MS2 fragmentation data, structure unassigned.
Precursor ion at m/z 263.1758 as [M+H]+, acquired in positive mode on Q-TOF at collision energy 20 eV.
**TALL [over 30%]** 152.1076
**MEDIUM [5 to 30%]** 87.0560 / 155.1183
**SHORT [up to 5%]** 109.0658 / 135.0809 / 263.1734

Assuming [M+H]+, subtracting the adduct gives 263.1758 - 1.0073 = 262.1685 Da for the neutral.
7 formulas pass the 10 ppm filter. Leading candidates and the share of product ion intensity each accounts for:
C15H22N2O2 +1.5 ppm, 100%
C12H23FN2O3 -2.9 ppm, 99%
C8H19FN8O +7.4 ppm, 100%
Rather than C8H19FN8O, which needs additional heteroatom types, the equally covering C15H22N2O2 is selected (+1.5 ppm, RDBE 6).
Fragment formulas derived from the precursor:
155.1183 C8H15N2O+, loss of C7H8O
152.1076 C9H14NO+, loss of C6H9NO
87.0560 C3H7N2O+, loss of C12H16O
These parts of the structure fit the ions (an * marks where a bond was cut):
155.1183 *CCNC(=O)NC1CCCC1
152.1076 *NCCOc1cccc(C)c1
87.0560 *CCNC(=O)N*
Assigned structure Cc1cccc(OCCNC(=O)NC2CCCC2)c1; molecular formula C15H22N2O2.
